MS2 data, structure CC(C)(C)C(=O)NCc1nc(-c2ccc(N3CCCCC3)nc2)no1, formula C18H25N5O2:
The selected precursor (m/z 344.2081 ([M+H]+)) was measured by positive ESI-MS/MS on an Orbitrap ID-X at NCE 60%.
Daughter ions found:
Major (30-100%):
132.0555 [C7H6N3+]	188.1183
Moderate (5-30%):
57.0696 [C4H9+]	69.0696 [C5H9+]	120.0554 [C6H6N3+]	158.0712	186.1026	204.1134
Minor (0-5%):
41.0384 [C3H5+]	147.0664 [C7H7N4+]	201.1137 [C11H13N4+]	203.1294 [C11H15N4+]
